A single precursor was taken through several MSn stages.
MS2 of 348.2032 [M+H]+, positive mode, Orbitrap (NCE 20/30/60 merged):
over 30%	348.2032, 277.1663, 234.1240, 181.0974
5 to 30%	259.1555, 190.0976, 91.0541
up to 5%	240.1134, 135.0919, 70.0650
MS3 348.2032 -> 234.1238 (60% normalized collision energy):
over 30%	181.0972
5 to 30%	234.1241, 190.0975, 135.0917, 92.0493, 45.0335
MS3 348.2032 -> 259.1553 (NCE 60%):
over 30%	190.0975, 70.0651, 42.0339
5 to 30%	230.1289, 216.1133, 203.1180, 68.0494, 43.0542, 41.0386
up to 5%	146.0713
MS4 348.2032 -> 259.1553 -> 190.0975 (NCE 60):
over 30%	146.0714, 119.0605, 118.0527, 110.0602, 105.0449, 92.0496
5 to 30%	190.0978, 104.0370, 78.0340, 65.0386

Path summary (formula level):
C17H26N5O3+ -(C5H10N2O)-> C12H16N3O2+
C17H26N5O3+ -(C3H7NO2)-> C14H19N4O+ -(C4H7N)-> C10H12N3O+
Identify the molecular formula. C17H25N5O3. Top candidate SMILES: CCNC(=O)N1CCN(C(=O)c2cc(N3CCOCC3)ccn2)CC1.
